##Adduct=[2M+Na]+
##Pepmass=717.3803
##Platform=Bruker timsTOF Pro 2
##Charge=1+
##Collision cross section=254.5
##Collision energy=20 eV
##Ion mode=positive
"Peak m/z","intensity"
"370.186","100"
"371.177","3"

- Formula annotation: C17H25N5O3
- Precursor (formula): C34H50N10NaO6+
